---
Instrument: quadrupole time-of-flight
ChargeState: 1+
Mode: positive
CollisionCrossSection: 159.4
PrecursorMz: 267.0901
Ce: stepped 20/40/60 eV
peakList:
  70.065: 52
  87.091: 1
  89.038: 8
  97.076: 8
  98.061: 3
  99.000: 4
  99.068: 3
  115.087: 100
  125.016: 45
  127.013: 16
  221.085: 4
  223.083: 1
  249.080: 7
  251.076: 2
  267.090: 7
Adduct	[M+H]+
Formula	C13H15ClN2O2
Smiles	O=C(Cc1cccc(Cl)c1)NC1CCCNC1=O
